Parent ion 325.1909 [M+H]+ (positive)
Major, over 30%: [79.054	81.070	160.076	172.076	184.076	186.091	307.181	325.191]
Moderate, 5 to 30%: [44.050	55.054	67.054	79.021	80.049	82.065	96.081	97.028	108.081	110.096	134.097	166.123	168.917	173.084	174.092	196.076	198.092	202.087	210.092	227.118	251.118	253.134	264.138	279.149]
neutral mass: 324.1838
formula: C20H24N2O2
precursor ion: C20H25N2O2+
class: Alkaloids and derivatives > Cinchona alkaloids
smiles: C=CC1CN2CCC1CC2C(O)c1ccnc2ccc(OC)cc12
main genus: Cinchona
instrument: Orbitrap ID-X
collision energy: NCE 45
